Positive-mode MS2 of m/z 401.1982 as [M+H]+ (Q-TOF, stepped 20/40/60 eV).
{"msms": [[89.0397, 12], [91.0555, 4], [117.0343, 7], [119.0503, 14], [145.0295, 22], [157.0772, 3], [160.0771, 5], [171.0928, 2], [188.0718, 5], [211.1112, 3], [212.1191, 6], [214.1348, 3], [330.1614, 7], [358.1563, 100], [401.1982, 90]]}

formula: C24H24N4O2
smiles: CN1CC(C(=O)N2CCN(c3cncc4ccccc34)CC2)c2ccccc2C1=O
